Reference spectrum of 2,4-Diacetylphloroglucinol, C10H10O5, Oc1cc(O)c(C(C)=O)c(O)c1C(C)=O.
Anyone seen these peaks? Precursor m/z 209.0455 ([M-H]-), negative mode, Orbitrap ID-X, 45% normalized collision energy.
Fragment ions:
41.003  6
59.014  3
65.003  10
81.034  45
83.014  100
105.034  27
107.014  20
121.029  7
123.045  33
125.024  10
131.014  3
149.024  52
151.003  38
163.040  3
165.055  13
167.035  20
175.003  7
191.035  9
193.014  58
209.045  20
